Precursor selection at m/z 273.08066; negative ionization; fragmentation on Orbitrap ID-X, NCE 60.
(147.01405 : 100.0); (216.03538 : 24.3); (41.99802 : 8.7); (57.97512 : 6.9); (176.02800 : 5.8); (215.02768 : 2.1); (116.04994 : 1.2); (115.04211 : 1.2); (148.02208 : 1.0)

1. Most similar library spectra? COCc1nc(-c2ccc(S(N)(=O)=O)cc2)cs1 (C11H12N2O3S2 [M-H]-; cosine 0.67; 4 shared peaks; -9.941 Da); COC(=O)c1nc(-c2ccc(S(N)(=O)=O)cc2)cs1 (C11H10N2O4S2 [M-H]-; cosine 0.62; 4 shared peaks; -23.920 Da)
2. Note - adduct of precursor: [M-H]-
3. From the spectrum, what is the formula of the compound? C13H14N4OS
4. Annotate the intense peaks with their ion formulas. 216.03538 C11H8N2OS-, 176.02800 C8H6N3S-, 41.99802 CNO-
5. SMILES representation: O=C(Nc1snnc1-c1ccccc1)C1CCCN1
